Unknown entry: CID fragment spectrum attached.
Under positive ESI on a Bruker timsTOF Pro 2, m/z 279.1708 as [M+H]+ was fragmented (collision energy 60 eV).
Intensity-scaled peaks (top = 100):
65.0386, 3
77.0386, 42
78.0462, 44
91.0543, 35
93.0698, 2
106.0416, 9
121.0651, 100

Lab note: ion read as [M+H]+, so M = 279.1708 - 1.0073 = 278.1635 Da.
Formula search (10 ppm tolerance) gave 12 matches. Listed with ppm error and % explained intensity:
C15H22N2O3 +1.7 ppm, 100%
C9H23N6O2P +5.4 ppm, 25%
C13H19FN6 -7.2 ppm, 100%
The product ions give C15H22N2O3 and C13H19FN6 the same support; formula: C15H22N2O3 (+1.7 ppm, RDBE 6).
MS2 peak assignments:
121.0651 C8H9O+, loss of C7H14N2O2; methoxybenzyl
106.0416 C7H6O+, loss of C8H17N2O2
91.0543 C7H7+, loss of C8H16N2O3; benzyl/tropylium
78.0462 C6H6+, loss of C9H17N2O3
77.0386 C6H5+, loss of C9H18N2O3; phenyl
Parts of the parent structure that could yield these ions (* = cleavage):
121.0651 *Cc1ccc(OC)cc1
106.0416 *c1ccc(OC)cc1
91.0543 *Cc1ccc(*)cc1
78.0462 *c1ccc(*)cc1
Our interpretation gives 2-(methoxymethyl)-1-[(4-methoxyphenyl)methyl]pyrrolidine-2-carboxamide (C15H22N2O3): COCC1(C(N)=O)CCCN1Cc1ccc(OC)cc1
